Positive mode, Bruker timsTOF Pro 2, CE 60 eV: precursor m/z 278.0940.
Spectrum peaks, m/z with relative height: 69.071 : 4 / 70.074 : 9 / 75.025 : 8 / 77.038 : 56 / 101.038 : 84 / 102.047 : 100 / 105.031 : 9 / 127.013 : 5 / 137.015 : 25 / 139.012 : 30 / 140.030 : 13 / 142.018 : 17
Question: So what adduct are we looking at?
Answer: [M+H-CH3OH]+
Question: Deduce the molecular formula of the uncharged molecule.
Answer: C16H20ClNO3
Question: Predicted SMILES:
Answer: COC(=O)CC(NC(=O)C1CCCC1)c1ccc(Cl)cc1
